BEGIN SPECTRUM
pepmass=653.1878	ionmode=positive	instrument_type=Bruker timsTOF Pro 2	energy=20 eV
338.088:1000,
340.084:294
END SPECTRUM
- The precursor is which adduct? [2M+Na]+
- Elemental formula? C13H18ClN3O4
- Can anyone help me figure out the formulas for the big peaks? 338.088 C13H18ClN3NaO4+
